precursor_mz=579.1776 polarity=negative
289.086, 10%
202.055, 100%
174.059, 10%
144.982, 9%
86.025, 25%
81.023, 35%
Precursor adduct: [2M-H]-. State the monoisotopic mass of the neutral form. 290.0936. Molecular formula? C11H18N2O5S. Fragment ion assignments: 202.055 C8H12NO3S-; 174.059 C7H12NO2S-; 86.025 C3H4NO2-. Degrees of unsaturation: 4. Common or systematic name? 5-(tert-butylsulfamoyl)-N-(2-hydroxyethyl)furan-2-carboxamide. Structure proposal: CC(C)(C)NS(=O)(=O)c1ccc(C(=O)NCCO)o1. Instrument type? Bruker timsTOF Pro 2. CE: 60 eV. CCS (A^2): 219.1.
